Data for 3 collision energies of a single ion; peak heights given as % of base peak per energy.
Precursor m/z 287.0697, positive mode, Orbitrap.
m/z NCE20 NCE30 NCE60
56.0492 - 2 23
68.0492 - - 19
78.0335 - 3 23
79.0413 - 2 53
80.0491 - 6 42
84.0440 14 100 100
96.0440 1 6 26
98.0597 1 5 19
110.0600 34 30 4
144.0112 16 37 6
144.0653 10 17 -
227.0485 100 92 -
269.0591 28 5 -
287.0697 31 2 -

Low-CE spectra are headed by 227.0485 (C9H11N2O3S+); high-CE spectra are headed by 84.0440 (C4H6NO+).
Which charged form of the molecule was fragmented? [M+H]+
Formula: C11H14N2O5S
Write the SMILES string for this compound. O=C(O)CC1CN(S(=O)(=O)c2cccnc2)CCO1
